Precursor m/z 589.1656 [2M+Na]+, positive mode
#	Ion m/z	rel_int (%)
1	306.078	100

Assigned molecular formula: C13H17NO4S. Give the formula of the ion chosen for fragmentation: C26H34N2NaO8S2+. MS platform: Bruker timsTOF Pro 2. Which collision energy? stepped 20/40/60 eV. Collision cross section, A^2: 222.6.
